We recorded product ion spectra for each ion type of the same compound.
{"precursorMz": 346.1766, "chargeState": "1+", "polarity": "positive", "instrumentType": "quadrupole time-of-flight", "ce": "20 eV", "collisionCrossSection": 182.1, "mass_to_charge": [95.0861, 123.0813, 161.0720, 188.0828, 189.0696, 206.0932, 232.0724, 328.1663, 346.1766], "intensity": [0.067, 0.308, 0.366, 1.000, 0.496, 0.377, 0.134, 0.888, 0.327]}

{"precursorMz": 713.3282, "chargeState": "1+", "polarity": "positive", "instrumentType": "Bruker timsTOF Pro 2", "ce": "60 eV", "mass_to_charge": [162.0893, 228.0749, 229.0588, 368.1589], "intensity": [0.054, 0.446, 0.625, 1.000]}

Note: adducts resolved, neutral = 345.1693 from 346.1766 as [M+H]+, 345.1695 from 713.3282 as [2M+Na]+.
1. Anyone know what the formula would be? C18H23N3O4
2. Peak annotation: from the [M+H]+ precursor, 328.1663 C18H22N3O3+, 206.0932 C10H12N3O2+, 188.0828 C10H10N3O+, 161.0720 C9H9N2O+, 123.0813 C8H11O+
3. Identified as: 2-methyl-2-[2-(3-methyl-2-oxo-2,3-dihydro-1H-1,3-benzodiazol-1-yl)acetamido]cyclohexane-1-carboxylic acid
4. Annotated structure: Cn1c(=O)n(CC(=O)NC2(C)CCCCC2C(=O)O)c2ccccc21
